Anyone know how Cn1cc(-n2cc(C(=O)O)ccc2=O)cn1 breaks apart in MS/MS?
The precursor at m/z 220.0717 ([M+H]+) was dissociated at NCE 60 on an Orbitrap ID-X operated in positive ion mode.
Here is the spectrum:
INTENSE: 51.0227	78.0334 [C5H4N+]	80.0491 [C5H6N+]	105.0443	140.0339 [C6H6NO3+]. MODERATE: 42.0337	54.0336	56.0492	79.0175 [C5H3O+]	81.0443 [C4H5N2+]	95.0124	96.0440 [C5H6NO+]	98.0709	107.0600	108.0552	112.0389 [C5H6NO2+]	119.0600	133.0393	146.0710 [C8H8N3+]	151.0498.
